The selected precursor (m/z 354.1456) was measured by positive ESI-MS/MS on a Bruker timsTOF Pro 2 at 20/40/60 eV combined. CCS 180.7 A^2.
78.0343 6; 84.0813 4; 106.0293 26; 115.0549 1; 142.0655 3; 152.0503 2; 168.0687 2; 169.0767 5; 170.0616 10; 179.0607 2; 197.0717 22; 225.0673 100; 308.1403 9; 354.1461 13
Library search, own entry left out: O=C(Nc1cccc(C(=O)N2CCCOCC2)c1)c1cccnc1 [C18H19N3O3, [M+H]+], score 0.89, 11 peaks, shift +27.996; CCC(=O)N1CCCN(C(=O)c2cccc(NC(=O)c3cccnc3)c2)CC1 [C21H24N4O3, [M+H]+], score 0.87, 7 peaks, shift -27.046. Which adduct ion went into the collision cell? [M+H]+. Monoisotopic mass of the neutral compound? 353.1376. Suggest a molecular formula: C19H19N3O4. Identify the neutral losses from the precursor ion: CH2O2 (formic acid (or H2O + CO)) to 308.1403. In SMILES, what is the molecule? O=C(Nc1cccc(C(=O)N2CCCCC2C(=O)O)c1)c1cccnc1.
